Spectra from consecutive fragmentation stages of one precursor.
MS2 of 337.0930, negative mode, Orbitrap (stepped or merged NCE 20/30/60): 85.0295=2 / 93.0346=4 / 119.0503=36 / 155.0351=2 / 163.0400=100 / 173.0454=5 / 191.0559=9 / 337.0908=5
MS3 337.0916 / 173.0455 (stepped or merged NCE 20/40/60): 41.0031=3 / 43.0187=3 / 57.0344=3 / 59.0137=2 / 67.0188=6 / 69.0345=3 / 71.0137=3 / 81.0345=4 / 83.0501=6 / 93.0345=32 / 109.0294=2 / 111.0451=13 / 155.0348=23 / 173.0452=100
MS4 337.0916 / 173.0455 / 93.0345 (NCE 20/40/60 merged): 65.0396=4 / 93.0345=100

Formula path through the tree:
C16H17O8-, minus C9H8O3 gives C7H9O5-, minus CH4O4 gives C6H5O-
Q: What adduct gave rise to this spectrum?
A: [M-H]-
Q: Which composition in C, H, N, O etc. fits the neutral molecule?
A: C16H18O8
Q: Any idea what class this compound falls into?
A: Organooxygen compounds / Alcohols and polyols
Q: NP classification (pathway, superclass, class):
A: Shikimates and Phenylpropanoids; Phenylpropanoids (C6-C3); Cinnamic acids and derivatives
Q: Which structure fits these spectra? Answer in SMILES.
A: O=C(C=Cc1ccc(O)cc1)OC1CC(O)(C(=O)O)CC(O)C1O
Q: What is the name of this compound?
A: 3-p-coumaroylquinic acid
Q: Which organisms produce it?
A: Prunus avium, Hypericum perforatum, Prunus domestica and 7 more
